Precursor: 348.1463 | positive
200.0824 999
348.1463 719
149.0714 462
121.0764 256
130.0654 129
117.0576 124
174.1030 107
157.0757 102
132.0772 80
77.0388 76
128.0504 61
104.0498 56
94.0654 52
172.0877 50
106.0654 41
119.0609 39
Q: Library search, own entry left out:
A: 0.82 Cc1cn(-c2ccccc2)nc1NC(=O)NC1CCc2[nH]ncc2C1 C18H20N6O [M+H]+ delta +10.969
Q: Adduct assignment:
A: [M+H]+
Q: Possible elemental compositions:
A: C16H26FNO2S2 (+0.4 ppm), C19H17N5O2 (+2.3 ppm), C17H22N3O3P (-2.5 ppm), C13H21F4NO5 (+9.9 ppm); 63 CHNOPSFCl formulas within 10 ppm
Q: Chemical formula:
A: C19H17N5O2
Q: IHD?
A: 14
Q: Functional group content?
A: lactam; urea; benzene ring; pyrazole
Q: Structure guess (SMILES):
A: N(C(=O)Nc1nn(-c2ccccc2)cc1C)c1ccc2c(c1)CC(=O)N2
Q: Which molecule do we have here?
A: 3-(4-methyl-1-phenyl-1H-pyrazol-3-yl)-1-(2-oxo-2,3-dihydro-1H-indol-5-yl)urea
Q: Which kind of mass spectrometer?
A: Bruker timsTOF Pro 2
Q: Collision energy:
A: stepped 20/40/60 eV
Q: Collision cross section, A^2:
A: 190.0
